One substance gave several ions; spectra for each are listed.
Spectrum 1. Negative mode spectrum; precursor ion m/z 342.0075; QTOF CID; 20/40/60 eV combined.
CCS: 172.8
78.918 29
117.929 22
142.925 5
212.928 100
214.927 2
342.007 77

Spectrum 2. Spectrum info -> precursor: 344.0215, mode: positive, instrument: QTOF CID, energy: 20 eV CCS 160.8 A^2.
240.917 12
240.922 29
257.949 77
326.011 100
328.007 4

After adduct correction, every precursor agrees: 343.0148 from 342.0075 as [M-H]-, 343.0142 from 344.0215 as [M+H]+.
Formula: C10H13BrF3N3O2
Fragments: from the [M+H]+ precursor, 326.011 C10H12BrF3N3O+, 257.949 C5H4BrF3N3O+, 240.922 C5HBrF3N2O+
Smiles: FC(F)(F)c1[nH]nc(C(=O)NC(C)C(O)CC)c1Br
Name: 4-bromo-N-(3-hydroxypentan-2-yl)-5-(trifluoromethyl)-1H-pyrazole-3-carboxamide
